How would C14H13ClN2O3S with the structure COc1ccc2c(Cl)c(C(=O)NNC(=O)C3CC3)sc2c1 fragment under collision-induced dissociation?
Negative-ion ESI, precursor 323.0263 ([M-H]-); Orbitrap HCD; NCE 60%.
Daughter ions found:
Medium: 125.034, 181.958. Large: 41.998 [CNO-].
